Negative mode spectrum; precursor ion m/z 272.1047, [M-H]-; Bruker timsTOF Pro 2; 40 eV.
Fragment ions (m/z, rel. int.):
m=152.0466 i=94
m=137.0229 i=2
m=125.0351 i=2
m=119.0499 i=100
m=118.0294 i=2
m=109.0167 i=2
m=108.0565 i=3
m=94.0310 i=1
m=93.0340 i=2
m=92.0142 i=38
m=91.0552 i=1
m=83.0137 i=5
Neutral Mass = 273.1113
Precursor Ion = C14H14N3O3-
Fragments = 152.0466 C6H6N3O2-; 119.0499 C8H7O-; 108.0565 C5H6N3-; 92.0142 C5H2NO-
Formula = C14H15N3O3
Rdbe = 9
Groups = ester, phenol, methoxy, aniline nitrogen, benzene ring
Smiles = COC(=O)c1ccc(NC(C)c2cccc(O)c2)nn1
Name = methyl 6-{[(1S)-1-(3-hydroxyphenyl)ethyl]amino}pyridazine-3-carboxylate
